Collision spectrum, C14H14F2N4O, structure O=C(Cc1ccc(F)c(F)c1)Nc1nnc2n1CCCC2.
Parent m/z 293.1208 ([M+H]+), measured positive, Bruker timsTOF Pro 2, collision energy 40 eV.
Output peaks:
m/z | RelativeIntensity
:-: | :-:
139.098 | 100
127.036 | 20
98.058 | 2
97.051 | 12
CCS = 165.2
